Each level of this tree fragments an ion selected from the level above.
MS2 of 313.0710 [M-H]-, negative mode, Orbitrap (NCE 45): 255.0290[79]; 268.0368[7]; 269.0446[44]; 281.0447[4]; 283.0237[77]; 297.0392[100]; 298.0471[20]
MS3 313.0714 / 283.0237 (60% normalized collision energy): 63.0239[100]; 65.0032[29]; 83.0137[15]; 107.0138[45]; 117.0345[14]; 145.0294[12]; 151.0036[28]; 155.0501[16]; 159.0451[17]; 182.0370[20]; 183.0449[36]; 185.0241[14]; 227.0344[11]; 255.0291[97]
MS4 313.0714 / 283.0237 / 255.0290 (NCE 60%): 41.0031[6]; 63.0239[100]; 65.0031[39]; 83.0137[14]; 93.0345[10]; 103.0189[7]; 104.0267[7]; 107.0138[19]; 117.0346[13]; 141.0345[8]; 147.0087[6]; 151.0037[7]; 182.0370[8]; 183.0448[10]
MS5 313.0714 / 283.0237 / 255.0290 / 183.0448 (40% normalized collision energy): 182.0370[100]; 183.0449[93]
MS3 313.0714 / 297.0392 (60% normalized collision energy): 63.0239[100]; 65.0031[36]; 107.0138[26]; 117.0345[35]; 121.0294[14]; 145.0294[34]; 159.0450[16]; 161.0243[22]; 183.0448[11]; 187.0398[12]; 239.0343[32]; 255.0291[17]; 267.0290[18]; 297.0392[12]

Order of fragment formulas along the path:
C17H13O6-, minus C2H6 gives C15H7O6-, minus CO gives C14H7O5-
C17H13O6-, minus CH4 gives C16H9O6-
Which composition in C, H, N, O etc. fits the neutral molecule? C17H14O6
In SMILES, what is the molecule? COc1ccc(-c2cc(=O)c3c(O)cc(O)cc3o2)cc1OC
Substance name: 4'-METHYLCHRYSOERIOL
